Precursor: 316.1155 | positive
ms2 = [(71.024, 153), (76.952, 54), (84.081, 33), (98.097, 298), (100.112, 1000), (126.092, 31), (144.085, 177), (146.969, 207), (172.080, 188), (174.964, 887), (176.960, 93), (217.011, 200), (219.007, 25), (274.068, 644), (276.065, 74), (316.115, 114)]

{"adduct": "[M+H]+", "formula": "C13H21N3O2S2", "precursor_ion": "C13H22N3O2S2+", "fragments": "274.068 C10H16N3O2S2+, 174.964 C4H3N2O2S2+, 100.112 C6H14N+", "neutral_losses": "C3H6 (propene) to 274.068", "smiles": "CC(C)Oc1nnc(SCC(=O)N2CCCCCC2)s1", "name": "1-(azepan-1-yl)-2-{[5-(propan-2-yloxy)-1,3,4-thiadiazol-2-yl]sulfanyl}ethan-1-one", "instrument": "Bruker timsTOF Pro 2", "collision_energy": "stepped 20/40/60 eV", "ccs": "175.5"}
